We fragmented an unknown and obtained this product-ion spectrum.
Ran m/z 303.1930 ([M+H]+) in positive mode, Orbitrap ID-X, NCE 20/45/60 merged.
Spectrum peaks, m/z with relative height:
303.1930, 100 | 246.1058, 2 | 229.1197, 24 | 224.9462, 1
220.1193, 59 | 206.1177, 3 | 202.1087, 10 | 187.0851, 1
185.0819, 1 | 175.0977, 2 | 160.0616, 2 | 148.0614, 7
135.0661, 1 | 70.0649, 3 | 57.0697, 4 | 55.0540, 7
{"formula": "C15H22N6O", "smiles": "CC(C)CNC(=O)c1nc(N2CCCC2)c2cnn(C)c2n1"}
